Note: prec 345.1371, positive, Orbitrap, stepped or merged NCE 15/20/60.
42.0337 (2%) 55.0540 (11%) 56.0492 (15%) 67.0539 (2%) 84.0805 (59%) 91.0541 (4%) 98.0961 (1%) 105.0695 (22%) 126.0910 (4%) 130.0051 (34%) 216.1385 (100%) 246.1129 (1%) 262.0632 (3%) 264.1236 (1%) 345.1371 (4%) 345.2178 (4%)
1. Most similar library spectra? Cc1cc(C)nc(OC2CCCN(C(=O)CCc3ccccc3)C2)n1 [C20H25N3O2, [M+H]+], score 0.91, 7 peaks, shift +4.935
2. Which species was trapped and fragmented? [M+H]+
3. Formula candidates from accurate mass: C19H21ClN2O2 (+1.9 ppm), C9H19ClF2N8O2 (+3.1 ppm), C18H26Cl2O2 (-3.4 ppm), C15H19F3N4S (+4.6 ppm); 35 CHNOPSFCl formulas within 5 ppm
4. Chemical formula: C19H21ClN2O2
5. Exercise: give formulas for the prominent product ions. 216.1385 C14H18NO+; 130.0051 C5H5ClNO+; 84.0805 C5H10N+
6. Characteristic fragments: 91.0541 = benzyl/tropylium; 84.0805 = tetrahydropyridinium (piperidine type)
7. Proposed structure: O=C(CCc1ccccc1)N1CCC(Oc2ccncc2Cl)CC1
